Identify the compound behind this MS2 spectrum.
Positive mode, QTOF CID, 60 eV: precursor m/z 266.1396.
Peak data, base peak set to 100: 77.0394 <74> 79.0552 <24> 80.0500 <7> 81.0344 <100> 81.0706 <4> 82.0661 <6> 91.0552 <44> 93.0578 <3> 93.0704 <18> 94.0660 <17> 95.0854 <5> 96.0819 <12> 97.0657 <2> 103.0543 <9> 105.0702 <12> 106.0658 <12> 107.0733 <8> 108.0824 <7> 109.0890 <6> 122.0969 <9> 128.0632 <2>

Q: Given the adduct [M+H]+, what is the neutral mass? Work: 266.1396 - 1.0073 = 265.1323 Da.
The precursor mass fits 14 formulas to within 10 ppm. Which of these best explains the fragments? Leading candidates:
C15H15N5 -1.6 ppm, 73%
C14H19NO4 +3.5 ppm, 100%
C12H16FN5O -5.9 ppm, 100%
C14H20ClN3 -8.5 ppm, 73%
C15H20FNS +8.6 ppm, 73%
Tie-break: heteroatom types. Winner C14H19NO4 (+3.5 ppm, RDBE 6); runner-up C12H16FN5O needs more element kinds.
Going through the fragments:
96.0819 C6H10N+, loss of C8H10O4
94.0660 C6H8N+, loss of C8H12O4
93.0704 C7H9+, loss of C7H11NO4
91.0552 C7H7+, loss of C7H13NO4
81.0344 C5H5O+, loss of C9H15NO3
79.0552 C6H7+, loss of C8H13NO4
77.0394 C6H5+, loss of C8H15NO4
Spectrum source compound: O=C(Cc1ccoc1)NC1CC(O)C12CCOCC2, C14H19NO4.
